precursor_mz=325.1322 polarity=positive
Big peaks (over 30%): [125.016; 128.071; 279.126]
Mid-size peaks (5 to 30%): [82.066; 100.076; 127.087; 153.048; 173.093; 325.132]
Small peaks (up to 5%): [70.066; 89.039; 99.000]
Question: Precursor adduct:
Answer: [M+H]+
Question: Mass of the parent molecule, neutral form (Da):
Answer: 324.1241
Question: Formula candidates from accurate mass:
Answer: C12H22FN2O5P (-0.3 ppm), C16H21ClN2O3 (+2.6 ppm), C13H21FO8 (+8.9 ppm); 50 CHNOPSFCl formulas within 10 ppm
Question: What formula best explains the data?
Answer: C16H21ClN2O3
Question: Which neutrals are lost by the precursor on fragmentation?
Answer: CH2O2 (formic acid (or H2O + CO)) to 279.126
Question: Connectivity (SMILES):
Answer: CCC(NC(=O)CN1CCCC1C(=O)O)c1ccc(Cl)cc1
Question: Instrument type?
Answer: Bruker timsTOF Pro 2
Question: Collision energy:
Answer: stepped 20/40/60 eV
Question: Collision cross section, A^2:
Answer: 181.7
